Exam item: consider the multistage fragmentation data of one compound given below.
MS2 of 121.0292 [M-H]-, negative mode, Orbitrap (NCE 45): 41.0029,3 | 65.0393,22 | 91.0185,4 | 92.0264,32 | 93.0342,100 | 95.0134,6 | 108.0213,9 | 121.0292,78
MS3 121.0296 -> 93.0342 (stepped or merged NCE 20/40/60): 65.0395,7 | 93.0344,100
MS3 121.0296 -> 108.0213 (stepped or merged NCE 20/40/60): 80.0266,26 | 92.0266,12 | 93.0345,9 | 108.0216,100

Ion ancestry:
C7H5O2- -(CO)-> C6H5O-
C7H5O2- -(CH)-> C6H4O2-
formula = C7H6O2
class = Organooxygen compounds / Carbonyl compounds
smiles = O=Cc1cccc(O)c1
name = 3-hydroxybenzaldehyde
